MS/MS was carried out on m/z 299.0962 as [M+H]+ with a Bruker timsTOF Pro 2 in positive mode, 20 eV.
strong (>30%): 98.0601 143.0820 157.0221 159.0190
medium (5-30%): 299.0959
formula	C14H16ClFN2O2
smiles	c1(C(C)NC(=O)C2CCCC(=O)N2)ccc(F)cc1Cl
